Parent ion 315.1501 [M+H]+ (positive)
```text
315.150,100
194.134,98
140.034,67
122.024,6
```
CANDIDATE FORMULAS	C11H27N2O4PS (-0.3 ppm), C18H19FN2O2 (-0.7 ppm), C12H27ClN2O3S (-0.9 ppm), C20H23ClO (-2.9 ppm), C9H22N4O8 (-3.0 ppm); 22 CHNOPSFCl formulas within 5 ppm
FORMULA	C18H19FN2O2
GROUPS	amide; benzene ring; pyridine; piperidine; aryl fluoride
NAME	3-{4-[(4-fluorophenyl)methyl]piperidine-1-carbonyl}pyridin-2-ol
SMILES	O=C(c1ccc[nH]c1=O)N1CCC(Cc2ccc(F)cc2)CC1
INSTRUMENT	Orbitrap ID-X
COLLISION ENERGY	NCE 20
